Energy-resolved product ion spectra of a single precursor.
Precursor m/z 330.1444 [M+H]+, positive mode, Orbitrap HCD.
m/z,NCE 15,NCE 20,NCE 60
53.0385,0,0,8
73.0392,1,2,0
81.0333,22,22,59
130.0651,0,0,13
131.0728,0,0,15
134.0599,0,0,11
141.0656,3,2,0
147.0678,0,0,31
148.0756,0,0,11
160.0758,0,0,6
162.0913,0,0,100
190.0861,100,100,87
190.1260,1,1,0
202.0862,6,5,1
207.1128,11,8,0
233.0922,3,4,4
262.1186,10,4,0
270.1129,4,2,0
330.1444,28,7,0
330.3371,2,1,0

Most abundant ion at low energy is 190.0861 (C11H12NO2+); at high energy it is 162.0913 (C10H12NO+).
Fragments	262.1186 C13H16N3O3+; 207.1128 C11H15N2O2+; 190.0861 C11H12NO2+; 162.0913 C10H12NO+; 148.0756 C9H10NO+; 147.0678 C9H9NO+; 134.0599 C8H8NO+; 131.0728 C9H9N+
Formula	C17H19N3O4
Smiles	COc1cccc(N2CC(NC(=O)NCc3ccco3)CC2=O)c1
